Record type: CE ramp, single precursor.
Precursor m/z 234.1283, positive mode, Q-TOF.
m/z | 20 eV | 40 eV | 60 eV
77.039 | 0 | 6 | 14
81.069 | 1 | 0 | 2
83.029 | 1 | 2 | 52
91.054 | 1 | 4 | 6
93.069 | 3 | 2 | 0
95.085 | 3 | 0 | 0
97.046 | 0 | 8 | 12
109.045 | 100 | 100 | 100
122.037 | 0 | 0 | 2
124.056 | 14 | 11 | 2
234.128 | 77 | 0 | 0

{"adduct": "[M+H-NH3]+", "formula": "C14H19FN2O", "smiles": "NC(=O)C1CCCCC1NCc1ccccc1F", "name": "2-{[(2-fluorophenyl)methyl]amino}cyclohexane-1-carboxamide"}
